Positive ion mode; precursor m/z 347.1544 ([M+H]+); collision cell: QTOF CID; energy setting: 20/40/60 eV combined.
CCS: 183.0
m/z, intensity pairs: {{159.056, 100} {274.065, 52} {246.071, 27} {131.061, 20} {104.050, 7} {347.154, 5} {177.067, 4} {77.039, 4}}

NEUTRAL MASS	346.1463
PRECURSOR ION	C17H23N4O2S+
FRAGMENTS	274.065 C13H12N3O2S+, 246.071 C12H12N3OS+, 159.056 C9H7N2O+, 131.061 C8H7N2+
FORMULA	C17H22N4O2S
RDBE	9
GROUPS	amide, thioether, pyridine, imidazole
SMILES	CCC(C)NC(=O)C1CSCN1C(=O)c1cn2ccc(C)cc2n1
